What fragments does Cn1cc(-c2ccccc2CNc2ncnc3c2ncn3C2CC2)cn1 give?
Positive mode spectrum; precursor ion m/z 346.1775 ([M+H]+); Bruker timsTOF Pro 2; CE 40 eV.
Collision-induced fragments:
S (>30%) | 130.0659 144.0816 171.0923
M (5-30%) | 103.0549 143.0735 154.0660 155.0614 156.0688 188.0939
Ion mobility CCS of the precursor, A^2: 182.4
